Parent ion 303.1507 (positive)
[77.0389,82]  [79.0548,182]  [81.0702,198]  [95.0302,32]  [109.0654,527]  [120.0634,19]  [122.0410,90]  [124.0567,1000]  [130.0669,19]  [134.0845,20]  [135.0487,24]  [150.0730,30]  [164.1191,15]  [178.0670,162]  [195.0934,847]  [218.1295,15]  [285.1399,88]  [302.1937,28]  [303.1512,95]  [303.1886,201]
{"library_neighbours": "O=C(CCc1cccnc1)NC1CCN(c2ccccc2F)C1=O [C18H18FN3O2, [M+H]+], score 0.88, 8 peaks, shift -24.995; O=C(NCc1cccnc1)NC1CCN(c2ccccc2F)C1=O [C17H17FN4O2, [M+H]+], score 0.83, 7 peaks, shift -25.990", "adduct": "[M+H-H2O]+", "formula": "C17H21FN2O3", "fragments": "285.1399 C17H18FN2O+, 195.0934 C10H12FN2O+, 178.0670 C10H9FNO+, 124.0567 C7H7FN+, 122.0410 C7H5FN+, 81.0702 C6H9+, 79.0548 C6H7+, 77.0389 C6H5+", "groups": "amide; lactam; alcohol; benzene ring; aryl fluoride", "smiles": "O=C(CC1(O)CCCC1)NC1CCN(c2ccccc2F)C1=O", "instrument": "Bruker timsTOF Pro 2", "collision_energy": "stepped 20/40/60 eV", "ccs": "175.7"}
